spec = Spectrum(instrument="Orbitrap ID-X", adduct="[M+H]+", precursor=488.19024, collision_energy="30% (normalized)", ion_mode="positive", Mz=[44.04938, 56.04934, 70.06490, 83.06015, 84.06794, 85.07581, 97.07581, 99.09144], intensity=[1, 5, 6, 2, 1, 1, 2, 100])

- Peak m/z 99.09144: C5H11N2+
- Neutral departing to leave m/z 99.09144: C19H14F3N3O3
- State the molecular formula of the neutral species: C24H24F3N5O3
- What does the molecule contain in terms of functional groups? lactam; secondary amine; tertiary amine; benzene ring; piperazine; trifluoromethyl
- Annotation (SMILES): Cc1cc(-c2nc(CN3CCNCC3)no2)cc2c1C(=O)N(Cc1ccc(OC(F)(F)F)cc1)C2
